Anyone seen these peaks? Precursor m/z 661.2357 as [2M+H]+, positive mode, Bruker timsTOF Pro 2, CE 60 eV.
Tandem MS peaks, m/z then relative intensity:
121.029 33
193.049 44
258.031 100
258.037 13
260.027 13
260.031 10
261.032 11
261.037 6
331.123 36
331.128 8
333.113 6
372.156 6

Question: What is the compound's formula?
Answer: C18H19ClN2O2
Question: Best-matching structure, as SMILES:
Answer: CCN(CC)C(=O)c1ccc(NC(=O)c2ccc(Cl)cc2)cc1
